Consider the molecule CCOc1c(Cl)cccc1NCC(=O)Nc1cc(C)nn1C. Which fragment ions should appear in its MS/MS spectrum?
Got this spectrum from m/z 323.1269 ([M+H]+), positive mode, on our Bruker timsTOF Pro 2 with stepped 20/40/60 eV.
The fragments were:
#m/e | abundance
323.1277 | 94
184.0535 | 35
156.0222 | 33
154.0064 | 11
138.0674 | 10
129.0113 | 11
124.0880 | 11
112.0879 | 100
